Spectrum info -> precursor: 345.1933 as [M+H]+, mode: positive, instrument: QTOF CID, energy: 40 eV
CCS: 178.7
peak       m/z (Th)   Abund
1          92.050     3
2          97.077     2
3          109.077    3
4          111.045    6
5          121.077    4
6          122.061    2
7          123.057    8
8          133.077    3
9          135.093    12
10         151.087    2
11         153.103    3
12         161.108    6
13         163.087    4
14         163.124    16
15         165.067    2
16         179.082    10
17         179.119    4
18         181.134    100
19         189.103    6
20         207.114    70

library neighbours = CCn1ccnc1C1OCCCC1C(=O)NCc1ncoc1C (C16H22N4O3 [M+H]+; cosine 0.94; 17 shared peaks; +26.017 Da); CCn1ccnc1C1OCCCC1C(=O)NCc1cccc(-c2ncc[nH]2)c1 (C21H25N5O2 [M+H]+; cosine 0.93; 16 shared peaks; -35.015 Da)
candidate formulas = C10H26ClFN8O2 (+2.6 ppm), C17H32Cl2F2 (+3.2 ppm), C18H24N4O3 (+3.4 ppm), C11H21FN10O2 (+7.9 ppm), C18H27ClF2N2 (+8.5 ppm); 42 CHNOPSFCl formulas within 10 ppm
formula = C18H24N4O3
fragments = 207.114 C11H15N2O2+; 181.134 C10H17N2O+; 179.082 C9H11N2O2+; 163.124 C10H15N2+; 161.108 C10H13N2+; 135.093 C8H11N2+; 123.057 C6H7N2O+; 111.045 C6H7O2+
smiles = CCn1ccnc1C1OCCCC1C(=O)NCc1ccncc1OC
